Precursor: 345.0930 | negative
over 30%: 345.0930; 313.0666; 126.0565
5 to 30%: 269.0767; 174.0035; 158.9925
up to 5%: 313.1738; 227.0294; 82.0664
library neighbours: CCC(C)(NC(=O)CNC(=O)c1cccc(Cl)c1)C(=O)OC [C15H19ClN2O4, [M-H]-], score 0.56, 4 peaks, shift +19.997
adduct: [M-H]-
formula: C14H19FN2O5S
fragments: 313.0666 C13H14FN2O4S-; 174.0035 C6H5FNO2S-; 126.0565 C6H8NO2-
neutral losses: CH4O (methanol) to 313.0666
smiles: COC(=O)C(C)(C)NC(=O)CCNS(=O)(=O)c1ccc(F)cc1
instrument: Bruker timsTOF Pro 2
collision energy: 20 eV
ccs: 176.8
